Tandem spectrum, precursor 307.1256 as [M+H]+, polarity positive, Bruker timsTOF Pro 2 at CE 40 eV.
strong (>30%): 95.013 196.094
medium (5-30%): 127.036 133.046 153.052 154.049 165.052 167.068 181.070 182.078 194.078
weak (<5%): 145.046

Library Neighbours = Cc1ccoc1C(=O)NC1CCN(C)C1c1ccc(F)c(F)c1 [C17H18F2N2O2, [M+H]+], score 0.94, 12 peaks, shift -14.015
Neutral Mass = 306.1180
Candidate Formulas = C16H16F2N2O2 (+1.1 ppm), C9H16F2N8S (-1.1 ppm), C12H23N2O3PS (+5.3 ppm), C9H21F2N2O5P (+8.8 ppm); 41 CHNOPSFCl formulas within 10 ppm
Formula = C16H16F2N2O2
Fragments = 196.094 C11H12F2N+, 194.078 C11H10F2N+, 165.052 C10H7F2+, 153.052 C9H7F2+, 95.013 C5H3O2+
Rdbe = 9
Groups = amide, tertiary amine, benzene ring, pyrrolidine, furan, aryl fluoride
Smiles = CN1CCC(NC(=O)c2ccoc2)C1c1ccc(F)c(F)c1
